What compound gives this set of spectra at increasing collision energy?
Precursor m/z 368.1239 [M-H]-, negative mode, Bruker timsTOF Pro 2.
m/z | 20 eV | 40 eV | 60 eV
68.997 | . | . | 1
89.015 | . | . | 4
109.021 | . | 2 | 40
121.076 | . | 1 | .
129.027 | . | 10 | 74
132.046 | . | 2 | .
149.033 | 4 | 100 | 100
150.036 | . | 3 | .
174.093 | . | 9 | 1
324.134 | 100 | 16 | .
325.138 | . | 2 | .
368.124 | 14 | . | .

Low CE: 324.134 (C16H17F3N3O-) most intense. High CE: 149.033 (C5H4F3N2-) most intense.
Can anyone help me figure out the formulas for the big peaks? 324.134 C16H17F3N3O-; 149.033 C5H4F3N2-; 129.027 C5H3F2N2-; 109.021 C5H2FN2-
So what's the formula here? C17H18F3N3O3
Please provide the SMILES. Cc1cn(C(C)(C)C(=O)Nc2cccc(CC(=O)O)c2)nc1C(F)(F)F
Give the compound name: 2-(3-{2-methyl-2-[4-methyl-3-(trifluoromethyl)-1H-pyrazol-1-yl]propanamido}phenyl)acetic acid
